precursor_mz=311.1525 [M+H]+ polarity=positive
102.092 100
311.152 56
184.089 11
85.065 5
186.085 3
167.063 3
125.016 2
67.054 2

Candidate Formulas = C16H23ClN2O2 (+1.3 ppm), C13H24ClFN2O3 (-2.3 ppm), C9H19F5N4O2 (+7.8 ppm), C9H22N6O4S (+9.3 ppm), C19H19FN2O (-9.4 ppm); 32 CHNOPSFCl formulas within 10 ppm
Formula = C16H23ClN2O2
Fragments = 184.089 C10H15ClN+; 102.092 C5H12NO+; 85.065 C5H9O+
Groups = urea; benzene ring; aryl chloride
Smiles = CC(C)(CNC(=O)NCC1CCOC1)c1ccccc1Cl
Name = 1-[2-(2-chlorophenyl)-2-methylpropyl]-3-[(oxolan-3-yl)methyl]urea
Instrument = Bruker timsTOF Pro 2
Collision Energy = 20 eV
Ccs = 166.2
